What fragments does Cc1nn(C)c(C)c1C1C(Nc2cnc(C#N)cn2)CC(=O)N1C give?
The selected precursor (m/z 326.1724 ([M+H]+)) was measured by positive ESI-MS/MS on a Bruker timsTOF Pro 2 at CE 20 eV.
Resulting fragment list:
<data>
  <peak mz="96.0451" intensity="6" ion="C5H6NO+"/>
  <peak mz="111.0922" intensity="56" ion="C6H11N2+"/>
  <peak mz="174.0778" intensity="4" ion="C8H8N5+"/>
  <peak mz="185.0463" intensity="8" ion="C9H5N4O+"/>
  <peak mz="188.0938" intensity="7" ion="C9H10N5+"/>
  <peak mz="198.0781" intensity="3" ion="C10H8N5+"/>
  <peak mz="206.1292" intensity="6" ion="C11H16N3O+"/>
  <peak mz="216.0888" intensity="100" ion="C10H10N5O+"/>
  <peak mz="267.1360" intensity="23" ion="C14H15N6+"/>
  <peak mz="269.1513" intensity="5" ion="C14H17N6+"/>
  <peak mz="295.1312" intensity="65" ion="C15H15N6O+"/>
  <peak mz="326.1734" intensity="50" ion="C16H20N7O+"/>
</data>
CCS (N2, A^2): 181.9
